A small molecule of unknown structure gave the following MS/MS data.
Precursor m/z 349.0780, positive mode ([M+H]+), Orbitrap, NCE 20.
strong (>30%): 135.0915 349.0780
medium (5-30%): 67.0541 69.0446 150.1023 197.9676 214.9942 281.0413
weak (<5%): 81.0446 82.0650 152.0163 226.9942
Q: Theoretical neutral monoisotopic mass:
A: 348.0715
Q: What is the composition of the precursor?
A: C15H17N4O2S2+
Q: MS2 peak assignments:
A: 281.0413 C12H13N2O2S2+, 214.9942 C7H7N2O2S2+, 135.0915 C8H11N2+, 69.0446 C3H5N2+, 67.0541 C5H7+
Q: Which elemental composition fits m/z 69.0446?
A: C3H5N2+
Q: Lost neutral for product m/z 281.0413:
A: C3H4N2
Q: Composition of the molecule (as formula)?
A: C15H16N4O2S2
Q: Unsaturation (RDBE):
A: 10
Q: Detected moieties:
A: sulfonamide, pyridine, thiophene, pyrazole
Q: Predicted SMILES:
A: O=S(=O)(NC1CC(Cn2cccn2)C1)c1cnc2ccsc2c1
